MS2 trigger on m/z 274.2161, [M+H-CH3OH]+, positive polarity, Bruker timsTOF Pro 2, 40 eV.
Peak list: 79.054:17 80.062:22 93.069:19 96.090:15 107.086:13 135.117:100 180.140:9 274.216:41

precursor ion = C18H28NO+
formula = C19H31NO2
smiles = COCCC1(CNC(=O)C23CC4CC(CC(C4)C2)C3)CCC1
name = N-{[1-(2-methoxyethyl)cyclobutyl]methyl}adamantane-1-carboxamide
